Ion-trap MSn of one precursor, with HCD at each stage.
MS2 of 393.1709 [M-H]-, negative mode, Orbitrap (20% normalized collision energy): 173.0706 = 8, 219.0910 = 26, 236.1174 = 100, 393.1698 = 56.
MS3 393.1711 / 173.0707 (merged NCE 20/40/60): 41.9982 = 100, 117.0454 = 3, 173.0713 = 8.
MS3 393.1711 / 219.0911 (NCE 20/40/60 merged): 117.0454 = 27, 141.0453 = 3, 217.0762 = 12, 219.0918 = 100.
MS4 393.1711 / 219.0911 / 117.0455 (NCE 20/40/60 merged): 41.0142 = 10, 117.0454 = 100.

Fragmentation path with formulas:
C25H21N4O-, minus C15H12N2 gives C10H9N2O-
C25H21N4O-, minus C10H10N2O gives C15H11N2-, minus C8H6 gives C7H5N2-
Question: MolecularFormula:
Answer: C25H22N4O
Question: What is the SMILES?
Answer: O=C(Cn1ccc2ccccc21)NC(Cc1ccccc1)c1nc2ccccc2[nH]1
